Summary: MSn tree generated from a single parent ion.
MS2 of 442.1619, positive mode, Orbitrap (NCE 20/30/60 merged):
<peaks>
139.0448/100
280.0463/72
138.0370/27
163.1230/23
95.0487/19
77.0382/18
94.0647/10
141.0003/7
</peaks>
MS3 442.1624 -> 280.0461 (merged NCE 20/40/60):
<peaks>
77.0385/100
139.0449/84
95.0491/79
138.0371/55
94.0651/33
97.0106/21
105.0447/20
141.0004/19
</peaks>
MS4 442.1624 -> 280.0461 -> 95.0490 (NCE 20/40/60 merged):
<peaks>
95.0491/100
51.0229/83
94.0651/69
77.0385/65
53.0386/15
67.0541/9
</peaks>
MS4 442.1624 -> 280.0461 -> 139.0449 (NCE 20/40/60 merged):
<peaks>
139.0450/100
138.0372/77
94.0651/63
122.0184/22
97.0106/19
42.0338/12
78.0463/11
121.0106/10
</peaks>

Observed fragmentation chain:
C23H28N3O2S2+ -(C10H14N2)-> C13H14NO2S2+ -(C6H5O2S)-> C7H9NS+
Which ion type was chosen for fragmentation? [M+H]+. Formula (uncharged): C23H27N3O2S2. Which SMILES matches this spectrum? CC(NS(=O)(=O)c1ccccc1)C(c1cccs1)N1CCN(c2ccccc2)CC1.
